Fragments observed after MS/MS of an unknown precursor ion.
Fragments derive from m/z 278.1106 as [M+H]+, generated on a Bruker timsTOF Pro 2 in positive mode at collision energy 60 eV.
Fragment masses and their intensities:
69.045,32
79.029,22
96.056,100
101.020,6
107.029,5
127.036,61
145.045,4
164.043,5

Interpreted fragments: 127.036 C7H5F2+; 96.056 C4H6N3+; 79.029 C4H3N2+. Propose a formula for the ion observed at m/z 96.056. C4H6N3+. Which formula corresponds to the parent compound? C14H13F2N3O. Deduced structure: O=C(CCCc1ccc(F)c(F)c1)Nc1cnccn1.
